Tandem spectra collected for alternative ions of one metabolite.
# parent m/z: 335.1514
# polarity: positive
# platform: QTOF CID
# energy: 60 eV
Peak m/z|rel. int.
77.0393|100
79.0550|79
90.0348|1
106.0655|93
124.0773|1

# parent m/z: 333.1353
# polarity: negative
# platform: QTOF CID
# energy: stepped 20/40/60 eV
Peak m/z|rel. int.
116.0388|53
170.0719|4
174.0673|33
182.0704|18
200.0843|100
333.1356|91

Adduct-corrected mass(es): 334.1441 from 335.1514 as [M+H]+; 334.1426 from 333.1353 as [M-H]-.
{"formula": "C19H18N4O2", "fragments": "from the [M+H]+ precursor, 106.0655 C7H8N+; 79.0550 C6H7+; 77.0393 C6H5+", "smiles": "C1CC1NC(=O)c1ccc(-c2noc(-c3ccc(C)c(C)n3)n2)cc1"}
